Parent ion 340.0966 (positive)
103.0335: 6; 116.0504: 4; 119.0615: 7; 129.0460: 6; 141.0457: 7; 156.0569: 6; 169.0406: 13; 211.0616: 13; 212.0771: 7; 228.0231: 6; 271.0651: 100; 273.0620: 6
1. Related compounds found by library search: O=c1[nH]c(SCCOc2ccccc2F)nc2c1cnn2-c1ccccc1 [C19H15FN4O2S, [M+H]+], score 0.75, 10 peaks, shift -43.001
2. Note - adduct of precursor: [M+H]+
3. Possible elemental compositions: C10H13F4N7S (+1.2 ppm), C16H14N5O2P (+2.4 ppm), C15H13N7OS (-2.7 ppm), C15H18FN3OS2 (+5.3 ppm); 86 CHNOPSFCl formulas within 10 ppm
4. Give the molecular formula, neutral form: C15H13N7OS
5. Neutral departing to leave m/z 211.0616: C4H7N3S
6. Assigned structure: O=c1[nH]c(SCCn2cncn2)nc2c1cnn2-c1ccccc1
7. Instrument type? Bruker timsTOF Pro 2
8. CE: 20/40/60 eV combined
9. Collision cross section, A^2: 172.6
